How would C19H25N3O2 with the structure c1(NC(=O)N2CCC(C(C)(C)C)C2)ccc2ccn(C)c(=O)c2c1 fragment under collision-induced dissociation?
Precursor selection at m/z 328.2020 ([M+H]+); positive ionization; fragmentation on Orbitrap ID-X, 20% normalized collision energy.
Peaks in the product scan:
128.143 63 C8H18N+
154.123 10 C9H16NO+
201.066 61 C11H9N2O2+
328.202 100 C19H26N3O2+
